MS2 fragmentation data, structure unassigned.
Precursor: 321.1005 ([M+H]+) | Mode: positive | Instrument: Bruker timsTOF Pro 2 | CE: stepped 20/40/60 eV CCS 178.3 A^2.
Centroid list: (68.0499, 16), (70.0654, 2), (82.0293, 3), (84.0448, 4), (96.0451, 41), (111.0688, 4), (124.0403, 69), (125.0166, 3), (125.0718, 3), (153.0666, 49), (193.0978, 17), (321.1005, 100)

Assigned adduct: [M+H]+. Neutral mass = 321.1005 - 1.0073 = 320.0932 Da.
Accurate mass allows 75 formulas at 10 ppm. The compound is C16H17ClN2O3 (+1.4 ppm, 9 rings plus double bonds).
My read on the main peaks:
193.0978 C10H13N2O2+, loss of C6H5ClO
153.0666 C7H9N2O2+, loss of C9H9ClO
125.0718 C6H9N2O+, loss of C10H9ClO2
124.0403 C6H6NO2+, loss of C10H12ClNO
96.0451 C5H6NO+, loss of C11H12ClNO2
84.0448 C4H6NO+, loss of C12H12ClNO2
68.0499 C4H6N+, loss of C12H12ClNO3
Matched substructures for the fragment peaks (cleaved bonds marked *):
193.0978 *C1CCN(C(=O)c2oc(C)nc2C)C1
124.0403 *C(=O)c1oc(C)nc1C
96.0451 *c1oc(C)nc1C
84.0448 *OC1CCN(*)C1
Conclusion: 5-[3-(3-chlorophenoxy)pyrrolidine-1-carbonyl]-2,4-dimethyl-1,3-oxazole, C16H17ClN2O3, C1(Oc2cccc(Cl)c2)CCN(C(=O)c2oc(C)nc2C)C1.
